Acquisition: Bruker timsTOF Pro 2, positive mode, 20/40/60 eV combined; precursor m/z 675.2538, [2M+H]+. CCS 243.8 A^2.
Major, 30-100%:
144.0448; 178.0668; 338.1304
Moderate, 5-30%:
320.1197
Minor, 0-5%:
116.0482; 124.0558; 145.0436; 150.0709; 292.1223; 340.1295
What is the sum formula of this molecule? C19H16FN3O2. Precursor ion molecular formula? C38H33F2N6O4+. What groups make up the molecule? amide; lactam; nitrile; benzene ring; aryl fluoride. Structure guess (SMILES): N#CCc1cccc(C(=O)NC2CCN(c3ccccc3F)C2=O)c1.
